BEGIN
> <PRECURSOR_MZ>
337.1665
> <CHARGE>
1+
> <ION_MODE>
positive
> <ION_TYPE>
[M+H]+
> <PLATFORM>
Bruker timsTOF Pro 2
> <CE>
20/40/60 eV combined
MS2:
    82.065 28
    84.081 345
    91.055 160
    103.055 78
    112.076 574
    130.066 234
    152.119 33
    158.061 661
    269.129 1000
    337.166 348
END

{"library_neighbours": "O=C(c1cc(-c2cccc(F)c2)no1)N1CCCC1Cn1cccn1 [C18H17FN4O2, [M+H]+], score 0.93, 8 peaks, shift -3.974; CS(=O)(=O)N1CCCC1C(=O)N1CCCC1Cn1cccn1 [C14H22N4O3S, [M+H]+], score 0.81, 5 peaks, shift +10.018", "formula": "C19H20N4O2", "precursor_ion": "C19H21N4O2+", "fragments": "269.129 C16H17N2O2+; 158.061 C10H8NO+; 112.076 C6H10NO+", "groups": "amide; benzene ring; pyrrolidine; pyrazole", "smiles": "Cc1ccc(-c2cc(C(=O)N3CCCC3Cn3cccn3)on2)cc1"}
